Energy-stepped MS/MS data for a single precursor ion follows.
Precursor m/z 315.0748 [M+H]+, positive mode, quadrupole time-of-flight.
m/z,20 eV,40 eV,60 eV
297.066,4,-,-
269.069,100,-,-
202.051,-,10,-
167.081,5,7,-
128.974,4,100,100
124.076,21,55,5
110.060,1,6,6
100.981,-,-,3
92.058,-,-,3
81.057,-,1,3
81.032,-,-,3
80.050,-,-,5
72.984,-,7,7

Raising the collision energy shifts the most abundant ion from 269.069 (C12H14ClN2O3+) to 128.974 (C5H2ClO2+).
{"fragments": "269.069 C12H14ClN2O3+; 202.051 C11H8NO3+; 128.974 C5H2ClO2+; 124.076 C7H10NO+", "formula": "C13H15ClN2O5", "smiles": "CNC(=O)C1CCC(C(=O)O)N(C(=O)c2ccc(Cl)o2)C1"}
